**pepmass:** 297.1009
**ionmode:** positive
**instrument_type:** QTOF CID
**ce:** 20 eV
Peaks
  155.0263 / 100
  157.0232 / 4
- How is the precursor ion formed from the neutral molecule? [M+H]+
- Monoisotopic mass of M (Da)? 296.0928
- Possible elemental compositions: C12H16N4O3S (-2.3 ppm), C12H22ClO4P (-2.7 ppm), C14H17ClN2O3 (+2.9 ppm), C8H17F4N2O3P (+7.9 ppm), C7H13F5N4O3 (+9.6 ppm); 42 CHNOPSFCl formulas within 10 ppm
- Chemical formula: C14H17ClN2O3
- What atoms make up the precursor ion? C14H18ClN2O3+
- Give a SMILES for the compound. c1cc(OC)cc(Cl)c1CN1CC2(C1)CN(C)C(=O)O2
